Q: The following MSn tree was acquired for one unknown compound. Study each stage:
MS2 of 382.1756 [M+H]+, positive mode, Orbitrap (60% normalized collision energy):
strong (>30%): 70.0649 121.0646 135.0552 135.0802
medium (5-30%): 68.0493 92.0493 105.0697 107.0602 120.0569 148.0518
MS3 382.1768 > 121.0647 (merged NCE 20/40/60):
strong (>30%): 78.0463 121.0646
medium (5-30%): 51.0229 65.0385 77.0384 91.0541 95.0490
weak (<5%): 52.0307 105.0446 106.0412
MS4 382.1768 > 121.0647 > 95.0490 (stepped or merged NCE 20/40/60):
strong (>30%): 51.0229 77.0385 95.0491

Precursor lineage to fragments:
C21H24N3O4+ -(C13H15N3O3)-> C8H9O+ -(C2H2)-> C6H7O+
1. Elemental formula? C21H23N3O4
2. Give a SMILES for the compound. COc1ccc(C2C(C(=O)NCc3ccncc3)OCC(=O)N2C2CC2)cc1
